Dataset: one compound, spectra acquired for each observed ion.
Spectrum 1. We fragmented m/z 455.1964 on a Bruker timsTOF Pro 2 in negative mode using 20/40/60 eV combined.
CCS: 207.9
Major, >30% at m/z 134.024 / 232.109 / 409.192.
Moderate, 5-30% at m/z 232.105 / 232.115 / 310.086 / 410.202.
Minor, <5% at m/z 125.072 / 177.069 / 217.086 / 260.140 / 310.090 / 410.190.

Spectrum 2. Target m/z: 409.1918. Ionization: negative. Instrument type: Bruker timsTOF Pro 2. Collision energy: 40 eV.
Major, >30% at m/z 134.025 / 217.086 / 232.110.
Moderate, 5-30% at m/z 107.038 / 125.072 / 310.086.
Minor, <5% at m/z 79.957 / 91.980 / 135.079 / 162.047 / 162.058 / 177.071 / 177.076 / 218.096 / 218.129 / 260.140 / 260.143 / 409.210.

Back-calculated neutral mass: 410.1982 from 455.1964 as [M+HCOO]-, 410.1991 from 409.1918 as [M-H]-.
Formula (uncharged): C19H30N4O4S
Identify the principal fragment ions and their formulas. from the [M+HCOO]- precursor, 410.202 C19H30N4O4S-; 409.192 C19H29N4O4S-; 310.086 C13H16N3O4S-; 232.109 C12H14N3O2-; 134.024 C7H4NO2-
Canonical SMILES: COc1ccc(NC(=O)CN2CCN(S(=O)(=O)N3CCCCCC3)CC2)cc1
